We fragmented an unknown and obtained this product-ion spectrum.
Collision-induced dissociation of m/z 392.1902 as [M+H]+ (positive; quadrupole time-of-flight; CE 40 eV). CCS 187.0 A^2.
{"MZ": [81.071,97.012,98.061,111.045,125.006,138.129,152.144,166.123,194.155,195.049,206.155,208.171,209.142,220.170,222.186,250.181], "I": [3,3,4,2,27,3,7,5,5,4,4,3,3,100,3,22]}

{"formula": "C21H29NO4S", "smiles": "O=C(N1CCCC2(CCCC2)C1)C1(S(=O)(=O)c2ccccc2)CCOCC1"}
